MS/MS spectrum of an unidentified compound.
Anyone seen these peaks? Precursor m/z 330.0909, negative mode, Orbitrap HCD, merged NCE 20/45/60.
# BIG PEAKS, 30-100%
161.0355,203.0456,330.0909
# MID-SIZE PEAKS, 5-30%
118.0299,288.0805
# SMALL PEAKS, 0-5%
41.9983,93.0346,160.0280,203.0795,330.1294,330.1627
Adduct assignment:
[M-H]-
Composition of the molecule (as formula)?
C16H17N3O3S
Write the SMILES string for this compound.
O(C(C)=O)c1cccc(C(=O)Nc2nnc(C3CCCC3)s2)c1
Name:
3-[(5-cyclopentyl-1,3,4-thiadiazol-2-yl)carbamoyl]phenyl acetate
